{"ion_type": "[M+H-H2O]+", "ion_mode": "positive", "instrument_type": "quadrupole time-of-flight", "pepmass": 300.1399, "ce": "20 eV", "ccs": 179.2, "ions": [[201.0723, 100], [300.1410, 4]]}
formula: C18H20FNO3
rdbe: 9
smiles: CC(O)CCC(=O)NCc1ccc(Oc2ccc(F)cc2)cc1
